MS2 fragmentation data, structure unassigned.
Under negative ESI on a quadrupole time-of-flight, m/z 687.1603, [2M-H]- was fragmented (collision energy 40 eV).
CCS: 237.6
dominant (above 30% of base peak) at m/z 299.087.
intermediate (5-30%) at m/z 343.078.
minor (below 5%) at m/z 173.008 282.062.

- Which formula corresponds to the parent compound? C14H17FN2O5S
- Suggested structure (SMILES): Cc1cc(S(=O)(=O)NCC2(CC(N)=O)CC2)cc(C(=O)O)c1F
